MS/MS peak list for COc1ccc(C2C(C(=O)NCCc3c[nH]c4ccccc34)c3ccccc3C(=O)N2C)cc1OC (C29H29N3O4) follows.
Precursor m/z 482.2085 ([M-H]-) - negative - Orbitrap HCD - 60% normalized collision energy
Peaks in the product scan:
+++, above 30% of base peak: 41.9979 [CNO-]; 158.0598 [C10H8NO-]; 251.0692 [C16H11O3-]; 266.0804 [C16H12NO3-]
++, 5-30%: 108.0209; 111.0079; 122.0364; 123.0078; 123.0442 [C7H7O2-]; 128.0493 [C9H6N-]; 138.0309; 160.0391 [C9H6NO2-]; 209.0592; 222.0906 [C15H12NO-]; 223.0750; 224.0827; 236.0460; 238.0852; 265.0719 [C16H11NO3-]; 280.0958 [C17H14NO3-]
